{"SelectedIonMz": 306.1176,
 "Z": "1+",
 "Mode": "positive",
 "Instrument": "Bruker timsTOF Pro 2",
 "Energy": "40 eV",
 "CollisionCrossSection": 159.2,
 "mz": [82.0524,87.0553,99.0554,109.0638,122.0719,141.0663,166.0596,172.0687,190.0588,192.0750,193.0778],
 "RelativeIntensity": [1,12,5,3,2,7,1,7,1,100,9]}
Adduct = [M+H]+
Formula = C11H14F3N5O2
Precursor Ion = C11H15F3N5O2+
Fragments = 192.0750 C7H9F3N3+; 141.0663 C6H9N2O2+; 99.0554 C4H7N2O+; 87.0553 C3H7N2O+
Smiles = CC(Nc1ccn(CC(F)(F)F)n1)C(=O)N1CCNC1=O
Name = 1-(2-{[1-(2,2,2-trifluoroethyl)-1H-pyrazol-3-yl]amino}propanoyl)imidazolidin-2-one
